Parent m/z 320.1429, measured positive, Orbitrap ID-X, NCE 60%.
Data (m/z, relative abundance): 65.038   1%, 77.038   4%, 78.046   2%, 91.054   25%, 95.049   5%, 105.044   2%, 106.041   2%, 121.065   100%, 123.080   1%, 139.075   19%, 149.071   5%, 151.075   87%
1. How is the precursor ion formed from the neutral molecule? [M+H]+
2. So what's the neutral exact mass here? 319.1354
3. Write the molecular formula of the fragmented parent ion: C16H22N3O2S+
4. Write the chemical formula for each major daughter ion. 151.075 C9H11O2+; 121.065 C8H9O+; 91.054 C7H7+
5. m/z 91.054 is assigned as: C7H7+
6. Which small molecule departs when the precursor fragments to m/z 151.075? C7H11N3S
7. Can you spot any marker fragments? 121.065 = methoxybenzyl, 91.054 = benzyl/tropylium, 77.038 = phenyl
8. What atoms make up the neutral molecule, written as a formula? C16H21N3O2S
9. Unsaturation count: 8
10. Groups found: methoxy, secondary amine, thioether, benzene ring, pyrimidine
11. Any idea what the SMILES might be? N(CCCSc1ncccn1)Cc1ccc(OC)cc1OC
